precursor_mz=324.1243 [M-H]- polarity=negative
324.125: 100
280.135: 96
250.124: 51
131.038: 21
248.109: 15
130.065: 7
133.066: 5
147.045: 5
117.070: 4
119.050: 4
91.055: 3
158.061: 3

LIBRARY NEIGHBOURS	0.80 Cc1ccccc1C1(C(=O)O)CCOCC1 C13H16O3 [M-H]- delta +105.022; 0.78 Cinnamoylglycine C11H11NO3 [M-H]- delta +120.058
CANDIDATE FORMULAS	C19H19NO4 (+0.5 ppm), C20H15N5 (-3.6 ppm), C12H16FN7O3 (+5.3 ppm); 46 CHNOPSFCl formulas within 10 ppm
FORMULA	C19H19NO4
PRECURSOR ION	C19H18NO4-
FRAGMENTS	280.135 C18H18NO2-; 250.124 C17H16NO-; 131.038 C8H5NO-
SMILES	O=C(O)c1cccc2c1CCN(C(=O)c1ccccc1COC)C2
INSTRUMENT	Bruker timsTOF Pro 2
COLLISION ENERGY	stepped 20/40/60 eV
CCS	182.2
